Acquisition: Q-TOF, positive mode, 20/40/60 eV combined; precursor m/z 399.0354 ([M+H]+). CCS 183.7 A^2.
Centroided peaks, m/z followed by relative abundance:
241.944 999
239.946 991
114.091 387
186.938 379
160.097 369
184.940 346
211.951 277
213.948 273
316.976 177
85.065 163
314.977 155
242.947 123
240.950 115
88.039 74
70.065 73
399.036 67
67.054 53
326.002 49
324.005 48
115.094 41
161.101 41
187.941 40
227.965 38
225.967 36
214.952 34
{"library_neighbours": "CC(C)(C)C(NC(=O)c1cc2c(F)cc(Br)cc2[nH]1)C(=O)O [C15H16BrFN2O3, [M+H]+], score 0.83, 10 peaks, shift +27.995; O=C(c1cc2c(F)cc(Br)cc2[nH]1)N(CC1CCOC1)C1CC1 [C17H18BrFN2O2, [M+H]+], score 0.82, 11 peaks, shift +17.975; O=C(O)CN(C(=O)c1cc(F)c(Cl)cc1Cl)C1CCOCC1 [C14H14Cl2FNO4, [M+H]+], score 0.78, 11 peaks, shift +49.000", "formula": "C16H16BrFN2O4", "fragments": "239.946 C9H4BrFNO+, 160.097 C7H14NO3+, 114.091 C6H12NO+", "smiles": "c12cc(C(=O)N(CC(=O)O)C3CCOCC3)[nH]c1cc(Br)cc2F"}
